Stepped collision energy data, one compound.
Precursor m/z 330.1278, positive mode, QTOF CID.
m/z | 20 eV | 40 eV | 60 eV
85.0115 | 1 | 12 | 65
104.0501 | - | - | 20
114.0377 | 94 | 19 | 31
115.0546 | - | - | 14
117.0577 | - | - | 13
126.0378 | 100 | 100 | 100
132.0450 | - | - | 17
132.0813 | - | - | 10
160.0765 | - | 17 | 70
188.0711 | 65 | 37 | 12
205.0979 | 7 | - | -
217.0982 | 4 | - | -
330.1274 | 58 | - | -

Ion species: [M+H]+. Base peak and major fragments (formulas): 188.0711 C11H10NO2+; 160.0765 C10H10NO+; 132.0450 C8H6NO+; 126.0378 C6H8NS+; 117.0577 C8H7N+; 115.0546 C9H7+; 114.0377 C5H8NS+; 104.0501 C7H6N+. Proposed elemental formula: C17H19N3O2S. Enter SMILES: Cc1nc(C)c(CNC(=O)c2cccc(N3CCCC3=O)c2)s1.
